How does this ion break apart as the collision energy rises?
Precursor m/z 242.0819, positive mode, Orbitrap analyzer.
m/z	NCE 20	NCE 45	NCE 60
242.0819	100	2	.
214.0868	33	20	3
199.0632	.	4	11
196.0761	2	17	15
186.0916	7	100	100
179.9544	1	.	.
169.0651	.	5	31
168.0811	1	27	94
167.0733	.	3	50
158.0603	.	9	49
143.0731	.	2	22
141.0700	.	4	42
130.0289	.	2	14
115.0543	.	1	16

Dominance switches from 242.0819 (C14H12NO3+) to 186.0916 (C12H12NO+) across the collision energy range.
How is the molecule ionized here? [M+H]+
MS2 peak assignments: 214.0868 C13H12NO2+, 199.0632 C12H9NO2+, 196.0761 C13H10NO+, 186.0916 C12H12NO+, 169.0651 C12H9O+, 168.0811 C12H10N+, 167.0733 C12H9N+, 158.0603 C10H8NO+
Formula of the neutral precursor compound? C14H11NO3
Which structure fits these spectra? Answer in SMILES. CC1(C)C(=O)NC2=C1C(=O)C(=O)c1ccccc12
